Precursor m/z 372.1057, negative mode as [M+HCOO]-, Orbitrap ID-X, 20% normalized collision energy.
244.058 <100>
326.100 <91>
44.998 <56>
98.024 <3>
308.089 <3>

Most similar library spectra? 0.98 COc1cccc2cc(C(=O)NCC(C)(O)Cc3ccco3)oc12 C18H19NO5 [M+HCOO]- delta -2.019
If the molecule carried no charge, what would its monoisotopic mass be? 327.1082
What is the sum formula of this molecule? C16H16F3NO3
Which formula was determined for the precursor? C17H17F3NO5-
Can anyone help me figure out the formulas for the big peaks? 326.100 C16H15F3NO3-; 244.058 C14H8F2NO-; 98.024 C4H4NO2-
RDBE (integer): 8
Structural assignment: CC(O)(CNC(=O)c1ccccc1C(F)(F)F)Cc1ccco1
